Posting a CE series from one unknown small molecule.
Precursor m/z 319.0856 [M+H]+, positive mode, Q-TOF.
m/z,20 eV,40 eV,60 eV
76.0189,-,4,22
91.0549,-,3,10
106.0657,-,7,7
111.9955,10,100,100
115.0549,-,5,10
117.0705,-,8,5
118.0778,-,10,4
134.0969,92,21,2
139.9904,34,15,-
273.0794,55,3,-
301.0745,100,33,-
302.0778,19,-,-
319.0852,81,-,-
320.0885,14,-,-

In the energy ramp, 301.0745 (C16H14ClN2O2+) starts as the base peak and 111.9955 (C5H3ClN+) ends as it.
Identify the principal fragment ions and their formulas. 301.0745 C16H14ClN2O2+, 273.0794 C15H14ClN2O+, 139.9904 C6H3ClNO+, 134.0969 C9H12N+, 115.0549 C9H7+, 111.9955 C5H3ClN+, 76.0189 C5H2N+
Molecular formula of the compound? C16H15ClN2O3
Translate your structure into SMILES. CC(C)(C(=O)O)c1ccc(NC(=O)c2ccc(Cl)cn2)cc1
